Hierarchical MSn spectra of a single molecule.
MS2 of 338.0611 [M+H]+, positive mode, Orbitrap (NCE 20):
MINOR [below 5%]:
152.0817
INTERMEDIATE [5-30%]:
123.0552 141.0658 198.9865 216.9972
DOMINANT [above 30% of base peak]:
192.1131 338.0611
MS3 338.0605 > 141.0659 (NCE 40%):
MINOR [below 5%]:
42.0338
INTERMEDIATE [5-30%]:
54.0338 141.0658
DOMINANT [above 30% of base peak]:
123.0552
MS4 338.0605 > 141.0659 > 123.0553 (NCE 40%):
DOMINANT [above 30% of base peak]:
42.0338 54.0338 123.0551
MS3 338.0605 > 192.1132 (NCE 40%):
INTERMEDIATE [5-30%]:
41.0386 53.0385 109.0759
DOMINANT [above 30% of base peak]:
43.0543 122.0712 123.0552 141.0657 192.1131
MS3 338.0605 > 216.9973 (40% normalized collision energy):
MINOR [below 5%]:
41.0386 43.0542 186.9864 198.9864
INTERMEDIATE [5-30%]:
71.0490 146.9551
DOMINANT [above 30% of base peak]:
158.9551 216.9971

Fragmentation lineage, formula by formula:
C13H17BrN5O+ -(C3H3BrN2)-> C10H14N3O+
What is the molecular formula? C13H16BrN5O
Connectivity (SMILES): Cc1cc(C(=O)N2CC(Cn3cc(Br)cn3)C2)nn1C
